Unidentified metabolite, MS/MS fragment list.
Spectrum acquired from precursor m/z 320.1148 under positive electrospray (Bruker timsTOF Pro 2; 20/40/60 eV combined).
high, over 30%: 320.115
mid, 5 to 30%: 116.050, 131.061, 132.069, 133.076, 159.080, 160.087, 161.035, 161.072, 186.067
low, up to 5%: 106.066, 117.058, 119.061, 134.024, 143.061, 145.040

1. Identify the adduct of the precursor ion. [M+H]+
2. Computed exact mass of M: 319.1069
3. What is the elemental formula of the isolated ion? C17H14N5O2+
4. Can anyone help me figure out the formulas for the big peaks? 186.067 C10H8N3O+; 161.035 C8H5N2O2+; 160.087 C9H10N3+; 119.061 C7H7N2+
5. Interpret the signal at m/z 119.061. C7H7N2+
6. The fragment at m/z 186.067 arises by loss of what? C7H6N2O
7. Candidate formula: C17H13N5O2
8. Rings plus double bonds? 14
9. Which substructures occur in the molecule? amide, benzene ring, furan, imidazole, pyrazole
10. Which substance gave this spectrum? 5-(furan-2-yl)-N-[4-(1H-imidazol-1-yl)phenyl]-1H-pyrazole-4-carboxamide
11. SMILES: O=C(Nc1ccc(-n2ccnc2)cc1)c1cn[nH]c1-c1ccco1
